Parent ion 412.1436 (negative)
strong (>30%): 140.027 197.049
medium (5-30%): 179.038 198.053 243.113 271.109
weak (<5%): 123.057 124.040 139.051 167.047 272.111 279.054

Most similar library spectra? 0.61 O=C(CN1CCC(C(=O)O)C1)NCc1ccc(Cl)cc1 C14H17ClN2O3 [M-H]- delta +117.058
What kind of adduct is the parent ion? [M-H]-
From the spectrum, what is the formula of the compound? C22H24ClN3O3
Can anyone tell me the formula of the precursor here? C22H23ClN3O3-
Interpreted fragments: 271.109 C15H15N2O3-, 197.049 C9H10ClN2O-, 140.027 C7H7ClN-
Name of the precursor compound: N-(3-chloro-2-methylphenyl)-2-{[5-oxo-1-(2-phenylethyl)pyrrolidin-3-yl]formamido}acetamide
Molecular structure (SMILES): Cc1c(Cl)cccc1NC(=O)CNC(=O)C1CC(=O)N(CCc2ccccc2)C1
Which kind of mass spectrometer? Bruker timsTOF Pro 2
Collision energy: 40 eV
CCS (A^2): 201.4
